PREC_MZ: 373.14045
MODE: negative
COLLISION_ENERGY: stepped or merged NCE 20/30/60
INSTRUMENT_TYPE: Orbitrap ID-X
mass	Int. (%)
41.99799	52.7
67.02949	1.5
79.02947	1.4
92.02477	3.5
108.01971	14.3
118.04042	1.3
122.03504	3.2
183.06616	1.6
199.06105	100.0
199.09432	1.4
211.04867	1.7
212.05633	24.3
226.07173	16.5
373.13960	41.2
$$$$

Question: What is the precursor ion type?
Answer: [M-H]-
Question: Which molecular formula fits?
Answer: C20H18N6O2
Question: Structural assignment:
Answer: Cc1ccc(C)c(NC(=O)Cn2cnc(-c3noc(-c4ccncc4)n3)c2)c1
